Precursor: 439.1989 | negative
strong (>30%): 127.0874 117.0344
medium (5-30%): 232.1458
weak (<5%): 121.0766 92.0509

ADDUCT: [M+HCOO]-
CANDIDATE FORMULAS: C22H26N4O3 (+0.5 ppm), C17H35ClN4S2 (+3.9 ppm), C19H36Cl2N2S (+7.8 ppm), C23H24F2N4 (+9.6 ppm); 72 CHNOPSFCl formulas within 10 ppm
FORMULA: C22H26N4O3
GROUPS: amide; urea; benzene ring; piperidine
SMILES: NC(=O)Nc1ccc(CNC(=O)C2CCCN(C(=O)Cc3ccccc3)C2)cc1
INSTRUMENT: Bruker timsTOF Pro 2
COLLISION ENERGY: 60 eV
CCS: 205.7
